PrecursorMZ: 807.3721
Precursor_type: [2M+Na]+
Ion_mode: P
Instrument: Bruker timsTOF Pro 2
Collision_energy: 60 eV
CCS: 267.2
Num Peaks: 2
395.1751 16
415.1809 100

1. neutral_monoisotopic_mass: 392.1911
2. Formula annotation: C21H26F2N2O3
